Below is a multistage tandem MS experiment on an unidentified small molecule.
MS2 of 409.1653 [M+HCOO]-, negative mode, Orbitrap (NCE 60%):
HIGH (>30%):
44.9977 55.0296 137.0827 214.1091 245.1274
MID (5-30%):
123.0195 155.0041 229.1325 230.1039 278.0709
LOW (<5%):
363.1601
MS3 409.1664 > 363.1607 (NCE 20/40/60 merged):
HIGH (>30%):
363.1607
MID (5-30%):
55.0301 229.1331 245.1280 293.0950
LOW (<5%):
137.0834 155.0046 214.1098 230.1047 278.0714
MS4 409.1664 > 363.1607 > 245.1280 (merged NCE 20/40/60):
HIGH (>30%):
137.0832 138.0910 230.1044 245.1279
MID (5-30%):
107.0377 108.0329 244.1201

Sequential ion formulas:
C17H25N6O4S- -(CH2O2)-> C16H23N6O2S-
Top-ranked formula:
C16H24N6O2S
Annotation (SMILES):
C(C)(C)c1nnc(CNc2ccc(S(=O)(=O)N3CCCC3)cn2)n1C
